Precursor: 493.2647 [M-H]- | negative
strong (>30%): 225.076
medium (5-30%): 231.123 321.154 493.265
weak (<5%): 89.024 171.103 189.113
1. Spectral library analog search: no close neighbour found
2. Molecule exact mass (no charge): 494.2727
3. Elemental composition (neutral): C23H42O11
4. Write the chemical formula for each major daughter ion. 321.154 C14H25O8-; 231.123 C11H19O5-; 225.076 C11H13O5-; 189.113 C9H17O4-
5. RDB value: 3
6. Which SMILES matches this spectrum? CCC(C)C(CC(O)CC(=O)O)OC(=O)CC(O)CC(OC1OC(CO)C(O)C1O)C(C)CC
7. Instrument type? Orbitrap ID-X
8. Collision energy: NCE 20
